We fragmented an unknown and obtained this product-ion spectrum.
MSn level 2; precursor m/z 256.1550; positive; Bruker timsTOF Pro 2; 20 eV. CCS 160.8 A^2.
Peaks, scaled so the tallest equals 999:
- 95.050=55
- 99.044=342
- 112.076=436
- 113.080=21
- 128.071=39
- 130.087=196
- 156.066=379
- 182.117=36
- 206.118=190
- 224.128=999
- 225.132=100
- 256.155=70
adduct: [M+H]+
formula: C13H21NO4
smiles: COC1(CC(=O)N(C)C2CC(C(=O)O)C2)CCC1
